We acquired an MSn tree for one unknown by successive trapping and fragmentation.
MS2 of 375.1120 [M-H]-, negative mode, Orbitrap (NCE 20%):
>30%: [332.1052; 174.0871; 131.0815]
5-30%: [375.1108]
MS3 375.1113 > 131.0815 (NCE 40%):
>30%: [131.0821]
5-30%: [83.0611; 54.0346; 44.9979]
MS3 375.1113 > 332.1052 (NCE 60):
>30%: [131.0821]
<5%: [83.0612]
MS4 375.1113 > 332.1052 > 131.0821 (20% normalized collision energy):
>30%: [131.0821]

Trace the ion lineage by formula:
C17H19N4O4S- -(CHNO)-> C16H18N3O3S- -(C11H7NOS)-> C5H11N2O2-
Question: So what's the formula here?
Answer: C17H20N4O4S
Question: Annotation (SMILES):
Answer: O=C(N)NCCCC(NC(=O)Cc1csc(-c2ccccc2)n1)C(=O)O
